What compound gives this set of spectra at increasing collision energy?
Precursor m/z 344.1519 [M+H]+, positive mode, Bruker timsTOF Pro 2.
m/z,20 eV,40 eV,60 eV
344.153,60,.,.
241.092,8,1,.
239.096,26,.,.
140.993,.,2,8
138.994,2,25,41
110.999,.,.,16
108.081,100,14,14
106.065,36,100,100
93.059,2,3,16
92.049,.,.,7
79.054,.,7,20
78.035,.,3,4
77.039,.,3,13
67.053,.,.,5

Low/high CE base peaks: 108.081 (C7H10N+) / 106.065 (C7H8N+).
Determine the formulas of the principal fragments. 239.096 C12H16ClN2O+; 138.994 C7H4ClO+; 110.999 C6H4Cl+; 108.081 C7H10N+; 106.065 C7H8N+; 93.059 C6H7N+; 79.054 C6H7+; 77.039 C6H5+. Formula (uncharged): C19H22ClN3O. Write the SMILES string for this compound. Cc1ncccc1CN1CCCN(C(=O)c2ccccc2Cl)CC1.
